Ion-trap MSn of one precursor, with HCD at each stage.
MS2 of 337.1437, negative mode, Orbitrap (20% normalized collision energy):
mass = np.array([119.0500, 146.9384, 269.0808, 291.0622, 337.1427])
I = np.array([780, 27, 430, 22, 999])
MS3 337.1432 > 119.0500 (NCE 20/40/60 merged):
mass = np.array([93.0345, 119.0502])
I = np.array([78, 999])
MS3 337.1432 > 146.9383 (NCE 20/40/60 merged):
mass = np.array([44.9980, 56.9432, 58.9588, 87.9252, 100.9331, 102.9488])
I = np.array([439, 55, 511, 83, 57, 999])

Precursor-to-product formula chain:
C21H21O4- -(C13H14O3)-> C8H7O-
Q: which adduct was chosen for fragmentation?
[M-H]-
So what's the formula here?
C21H22O4
NPClassifier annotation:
Shikimates and Phenylpropanoids > Flavonoids > Flavanones
Inferred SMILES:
C1(c2ccc(O)cc2)CC(=O)c2cc(CC=C(C)C)c(OC)cc2O1
What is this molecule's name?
Bavachinin
Typical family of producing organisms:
Fabaceae
